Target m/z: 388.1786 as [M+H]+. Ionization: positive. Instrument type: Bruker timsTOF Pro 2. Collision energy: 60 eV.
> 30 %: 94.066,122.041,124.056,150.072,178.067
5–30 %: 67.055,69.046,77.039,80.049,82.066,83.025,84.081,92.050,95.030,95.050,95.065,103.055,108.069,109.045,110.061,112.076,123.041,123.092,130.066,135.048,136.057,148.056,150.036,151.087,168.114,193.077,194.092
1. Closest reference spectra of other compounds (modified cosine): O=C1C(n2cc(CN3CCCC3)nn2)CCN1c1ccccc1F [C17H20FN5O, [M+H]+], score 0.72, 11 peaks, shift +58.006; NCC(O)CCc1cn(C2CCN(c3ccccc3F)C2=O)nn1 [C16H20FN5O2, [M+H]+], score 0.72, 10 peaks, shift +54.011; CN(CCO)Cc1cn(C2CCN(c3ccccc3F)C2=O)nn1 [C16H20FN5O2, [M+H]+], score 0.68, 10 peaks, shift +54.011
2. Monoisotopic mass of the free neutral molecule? 387.1707
3. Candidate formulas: C19H22FN5O3 (+1.7 ppm), C19H25N5O2S (-4.1 ppm), C19H25ClF3N3 (+6.2 ppm), C17H30N3O3PS (-8.3 ppm), C24H22FN3O (-8.7 ppm); 79 CHNOPSFCl formulas within 10 ppm
4. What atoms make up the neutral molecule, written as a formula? C19H22FN5O3
5. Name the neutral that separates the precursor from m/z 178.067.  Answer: C9H14N4O2
6. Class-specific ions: 84.081 = tetrahydropyridinium (piperidine type)
7. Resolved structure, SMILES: Cc1noc(C2CCN(C(=O)NC3CCN(c4ccccc4F)C3=O)CC2)n1
